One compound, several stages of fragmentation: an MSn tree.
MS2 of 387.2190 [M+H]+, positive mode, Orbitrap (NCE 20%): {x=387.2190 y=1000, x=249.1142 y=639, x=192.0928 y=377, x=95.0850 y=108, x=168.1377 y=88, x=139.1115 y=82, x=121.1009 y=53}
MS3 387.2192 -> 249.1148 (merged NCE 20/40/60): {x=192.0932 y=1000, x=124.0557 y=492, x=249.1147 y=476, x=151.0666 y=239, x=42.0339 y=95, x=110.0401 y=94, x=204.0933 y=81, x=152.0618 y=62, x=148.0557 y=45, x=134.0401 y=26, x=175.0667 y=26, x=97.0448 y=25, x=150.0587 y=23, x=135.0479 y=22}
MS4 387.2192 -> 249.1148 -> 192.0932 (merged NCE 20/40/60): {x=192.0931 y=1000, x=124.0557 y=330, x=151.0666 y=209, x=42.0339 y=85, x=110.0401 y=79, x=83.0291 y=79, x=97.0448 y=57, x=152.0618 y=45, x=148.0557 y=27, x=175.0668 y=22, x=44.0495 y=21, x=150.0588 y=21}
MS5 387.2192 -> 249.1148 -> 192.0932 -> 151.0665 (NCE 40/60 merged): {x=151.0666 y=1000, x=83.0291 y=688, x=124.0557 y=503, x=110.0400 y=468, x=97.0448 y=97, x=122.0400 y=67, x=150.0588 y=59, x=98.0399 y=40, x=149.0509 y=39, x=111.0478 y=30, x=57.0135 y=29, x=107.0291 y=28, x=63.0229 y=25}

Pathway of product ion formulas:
C21H28FN4O2+ -(C9H14O)-> C12H14FN4O+ -(C2H3NO)-> C10H11FN3+ -(C2H3N)-> C8H8FN2+
1. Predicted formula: C21H27FN4O2
2. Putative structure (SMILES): Cc1cc(NC(=O)CNC2CCCC23CCOCC3)n(-c2ccc(F)cc2)n1
